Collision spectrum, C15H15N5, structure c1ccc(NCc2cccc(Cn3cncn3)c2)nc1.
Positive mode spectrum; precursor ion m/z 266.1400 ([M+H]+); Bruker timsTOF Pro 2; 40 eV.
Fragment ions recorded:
77.039 (16) "C6H5+"; 78.034 (70) "C5H4N+"; 91.055 (13) "C7H7+"; 93.070 (10) "C7H9+"; 103.055 (39) "C8H7+"; 105.045 (33) "C6H5N2+"; 131.061 (10); 143.074 (9); 172.087 (38) "C10H10N3+"; 180.081 (11) "C13H10N+"; 181.078 (46) "C12H9N2+"; 182.084 (40) "C12H10N2+"; 195.092 (20) "C13H11N2+"; 196.100 (41) "C13H12N2+"; 197.107 (100) "C13H13N2+"
Ion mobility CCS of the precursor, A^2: 158.6
